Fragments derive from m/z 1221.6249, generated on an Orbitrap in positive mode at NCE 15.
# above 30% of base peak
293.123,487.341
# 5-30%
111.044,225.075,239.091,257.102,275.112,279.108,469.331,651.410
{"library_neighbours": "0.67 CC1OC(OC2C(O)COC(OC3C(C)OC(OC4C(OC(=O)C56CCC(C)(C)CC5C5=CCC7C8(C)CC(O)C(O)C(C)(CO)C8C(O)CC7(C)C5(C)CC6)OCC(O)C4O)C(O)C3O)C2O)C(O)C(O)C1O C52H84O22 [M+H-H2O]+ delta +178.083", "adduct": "[M+H]+", "formula": "C59H96O26", "fragments": "651.410 C36H59O10+; 293.123 C12H21O8+; 257.102 C12H17O6+; 239.091 C12H15O5+; 111.044 C6H7O2+", "np_class": "Terpenoids; Triterpenoids; Oleanane triterpenoids", "smiles": "CC1OC(OC2C(O)COC(OC3C(C)OC(OC4C(OC(=O)C56CCC(C)(C)CC5C5=CCC7C8(C)CC(O)C(OC9OC(C)C(O)C(O)C9O)C(C)(CO)C8CCC7(C)C5(C)CC6O)OC(C)C(O)C4O)C(O)C3O)C2O)C(O)C(O)C1O"}
